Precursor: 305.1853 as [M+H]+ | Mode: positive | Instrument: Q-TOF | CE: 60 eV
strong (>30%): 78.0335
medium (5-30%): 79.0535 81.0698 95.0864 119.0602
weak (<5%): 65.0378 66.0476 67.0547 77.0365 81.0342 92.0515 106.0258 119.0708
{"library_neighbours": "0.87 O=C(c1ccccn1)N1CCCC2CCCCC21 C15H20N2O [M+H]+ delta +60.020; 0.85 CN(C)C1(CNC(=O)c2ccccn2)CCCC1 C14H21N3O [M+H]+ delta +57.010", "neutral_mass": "304.1787", "formula": "C17H24N2O3", "smiles": "CCOC(=O)CC1(N(C)C(=O)c2ccccn2)CCCCC1", "name": "ethyl 2-[1-(N-methylpyridine-2-amido)cyclohexyl]acetate"}
